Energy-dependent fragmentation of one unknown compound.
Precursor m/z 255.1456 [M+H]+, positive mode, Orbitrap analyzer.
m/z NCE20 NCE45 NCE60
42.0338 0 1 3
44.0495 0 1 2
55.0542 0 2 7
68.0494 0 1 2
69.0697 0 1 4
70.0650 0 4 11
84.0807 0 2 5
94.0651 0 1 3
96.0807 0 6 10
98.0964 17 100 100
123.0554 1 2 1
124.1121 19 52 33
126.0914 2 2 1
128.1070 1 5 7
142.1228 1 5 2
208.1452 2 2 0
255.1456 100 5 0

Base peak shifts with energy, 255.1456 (C11H19N4O3+) first, then 98.0964 (C6H12N+) at the top of the ramp.
Predicted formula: C11H18N4O3. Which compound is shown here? Pimonidazole. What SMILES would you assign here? O=[N+]([O-])c1nccn1CC(O)CN1CCCCC1.
